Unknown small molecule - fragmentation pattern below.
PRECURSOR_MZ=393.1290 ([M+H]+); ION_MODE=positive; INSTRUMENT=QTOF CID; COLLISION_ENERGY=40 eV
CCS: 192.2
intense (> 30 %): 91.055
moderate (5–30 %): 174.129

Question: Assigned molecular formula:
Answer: C19H21FN2O4S
Question: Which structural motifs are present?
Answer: carboxylic acid, tertiary amine, sulfonamide, benzene ring, piperidine, aryl fluoride
Question: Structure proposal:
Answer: c1cc(C(=O)O)c(F)cc1S(=O)(=O)NC1CCN(Cc2ccccc2)CC1
